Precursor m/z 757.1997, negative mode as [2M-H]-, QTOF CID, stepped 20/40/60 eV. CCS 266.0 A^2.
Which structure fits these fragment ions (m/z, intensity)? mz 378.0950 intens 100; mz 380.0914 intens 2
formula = C17H21N3O3S2
